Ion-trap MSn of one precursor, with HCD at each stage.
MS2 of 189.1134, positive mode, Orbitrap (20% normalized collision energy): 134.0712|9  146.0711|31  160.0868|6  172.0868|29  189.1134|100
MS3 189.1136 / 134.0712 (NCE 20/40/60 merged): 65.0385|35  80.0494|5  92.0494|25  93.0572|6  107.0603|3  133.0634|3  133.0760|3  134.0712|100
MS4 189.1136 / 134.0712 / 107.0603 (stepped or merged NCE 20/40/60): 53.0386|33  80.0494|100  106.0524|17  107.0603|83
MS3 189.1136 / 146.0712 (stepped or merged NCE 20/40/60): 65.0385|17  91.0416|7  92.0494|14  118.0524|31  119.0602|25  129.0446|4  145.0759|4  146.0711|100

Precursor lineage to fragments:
C10H13N4+, minus C3H5N gives C7H8N3+, minus CHN gives C6H7N2+
C10H13N4+, minus C2H5N gives C8H8N3+
{"adduct": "[M+H]+", "formula": "C10H12N4", "smiles": "NC1CN(c2nc3ccccc3[nH]2)C1"}
